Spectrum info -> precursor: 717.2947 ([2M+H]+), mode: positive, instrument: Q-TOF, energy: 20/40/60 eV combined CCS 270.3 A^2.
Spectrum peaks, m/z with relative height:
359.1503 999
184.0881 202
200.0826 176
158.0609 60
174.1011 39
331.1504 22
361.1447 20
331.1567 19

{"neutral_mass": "358.1430", "precursor_ion": "C42H37N8O4+", "fragments": "359.1503 C21H19N4O2+, 200.0826 C11H10N3O+, 184.0881 C11H10N3+, 174.1011 C10H12N3+, 158.0609 C10H8NO+", "formula": "C21H18N4O2", "rdbe": "15", "groups": "amide; benzene ring; imidazole", "smiles": "Cc1ccc(-c2cc(C(=O)Nc3cccc(-c4nccn4C)c3)on2)cc1", "name": "N-[3-(1-methyl-1H-imidazol-2-yl)phenyl]-3-(4-methylphenyl)-1,2-oxazole-5-carboxamide"}
